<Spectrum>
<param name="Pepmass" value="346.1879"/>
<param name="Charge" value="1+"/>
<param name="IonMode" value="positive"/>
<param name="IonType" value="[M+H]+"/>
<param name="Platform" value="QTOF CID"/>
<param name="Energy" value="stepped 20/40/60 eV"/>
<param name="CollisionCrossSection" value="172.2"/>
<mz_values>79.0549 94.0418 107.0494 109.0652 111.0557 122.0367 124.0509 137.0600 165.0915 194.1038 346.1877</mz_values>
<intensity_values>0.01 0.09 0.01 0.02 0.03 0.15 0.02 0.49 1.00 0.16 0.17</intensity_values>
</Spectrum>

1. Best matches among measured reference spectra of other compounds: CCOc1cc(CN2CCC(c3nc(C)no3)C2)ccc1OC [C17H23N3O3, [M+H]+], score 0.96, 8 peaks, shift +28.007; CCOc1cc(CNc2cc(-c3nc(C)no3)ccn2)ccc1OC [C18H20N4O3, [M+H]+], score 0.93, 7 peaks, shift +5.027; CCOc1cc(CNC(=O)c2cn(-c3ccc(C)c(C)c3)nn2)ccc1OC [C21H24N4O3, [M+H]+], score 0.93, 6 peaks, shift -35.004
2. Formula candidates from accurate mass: C17H23N5O3 (+1.5 ppm), C13H27F3N3O2P (+3.8 ppm), C14H24F5N3O (-9.6 ppm), C15H30F3NS2 (+10.0 ppm); 37 CHNOPSFCl formulas within 10 ppm
3. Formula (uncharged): C17H23N5O3
4. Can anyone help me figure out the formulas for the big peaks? 194.1038 C8H12N5O+; 165.0915 C10H13O2+; 137.0600 C8H9O2+; 122.0367 C5H4N3O+; 111.0557 C5H7N2O+; 94.0418 C4H4N3+
5. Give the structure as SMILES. CCOc1cc(CNC(=O)N2CCn3nc(C)nc3C2)ccc1OC
